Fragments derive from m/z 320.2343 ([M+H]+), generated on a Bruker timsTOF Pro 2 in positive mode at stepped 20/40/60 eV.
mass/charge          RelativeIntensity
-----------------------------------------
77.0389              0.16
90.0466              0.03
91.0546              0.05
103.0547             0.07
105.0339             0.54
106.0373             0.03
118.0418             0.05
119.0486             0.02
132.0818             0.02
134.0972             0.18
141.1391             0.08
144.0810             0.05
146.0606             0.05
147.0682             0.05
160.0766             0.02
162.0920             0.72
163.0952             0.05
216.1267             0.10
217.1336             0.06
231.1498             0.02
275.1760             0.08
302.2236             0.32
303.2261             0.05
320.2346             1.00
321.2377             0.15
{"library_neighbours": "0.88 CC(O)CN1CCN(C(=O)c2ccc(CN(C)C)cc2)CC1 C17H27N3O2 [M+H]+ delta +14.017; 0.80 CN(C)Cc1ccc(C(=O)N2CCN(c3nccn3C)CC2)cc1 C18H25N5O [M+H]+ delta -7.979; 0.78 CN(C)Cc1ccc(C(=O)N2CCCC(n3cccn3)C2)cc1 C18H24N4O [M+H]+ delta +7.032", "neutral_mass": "319.2260", "candidate_formulas": "C16H34NO3P (-1.9 ppm), C18H29N3O2 (+3.3 ppm), C11H26FN9O (+8.1 ppm), C23H29N (-9.3 ppm); 10 CHNOPSFCl formulas within 10 ppm", "formula": "C18H29N3O2", "precursor_ion": "C18H30N3O2+", "diagnostic_ions": "105.0339 = benzoyl, 77.0389 = phenyl", "groups": "amide; alcohol; tertiary amine; benzene ring; piperazine", "smiles": "c1(C(=O)N2CCN(CC(C)(C)O)CC2)ccc(CN(C)C)cc1"}
